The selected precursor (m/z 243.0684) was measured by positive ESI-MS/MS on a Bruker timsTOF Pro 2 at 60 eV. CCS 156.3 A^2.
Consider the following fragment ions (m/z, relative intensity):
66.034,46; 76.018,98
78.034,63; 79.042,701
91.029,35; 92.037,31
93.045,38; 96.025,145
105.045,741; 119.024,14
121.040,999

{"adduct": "[M+H]+", "formula": "C12H7FN4O", "groups": "pyridine, aryl fluoride", "smiles": "Fc1cncc(-c2nc(-c3ccncc3)no2)c1"}
